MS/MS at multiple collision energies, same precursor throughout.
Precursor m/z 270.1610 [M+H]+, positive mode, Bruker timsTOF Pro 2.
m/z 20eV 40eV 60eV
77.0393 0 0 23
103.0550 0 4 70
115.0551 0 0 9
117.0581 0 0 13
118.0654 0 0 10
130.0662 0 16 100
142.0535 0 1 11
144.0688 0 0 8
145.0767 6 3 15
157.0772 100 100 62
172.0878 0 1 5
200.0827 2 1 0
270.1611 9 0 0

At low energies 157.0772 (C10H9N2+) dominates the spectrum; 130.0662 (C9H8N+) does so at high energies.
Product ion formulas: 157.0772 C10H9N2+; 145.0767 C9H9N2+; 142.0535 C9H6N2+; 130.0662 C9H8N+; 117.0581 C8H7N+; 77.0393 C6H5+. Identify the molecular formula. C16H19N3O. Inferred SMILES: CC1(CC(=O)NCc2ccc(-c3c[nH]cn3)cc2)CC1. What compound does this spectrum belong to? N-{[4-(1H-imidazol-4-yl)phenyl]methyl}-2-(1-methylcyclopropyl)acetamide.
